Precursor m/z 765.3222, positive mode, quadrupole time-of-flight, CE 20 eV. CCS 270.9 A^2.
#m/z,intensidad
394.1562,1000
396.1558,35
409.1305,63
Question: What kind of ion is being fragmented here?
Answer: [2M+Na]+
Question: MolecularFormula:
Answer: C20H25N3O2S
Question: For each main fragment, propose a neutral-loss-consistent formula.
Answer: 394.1562 C20H25N3NaO2S+
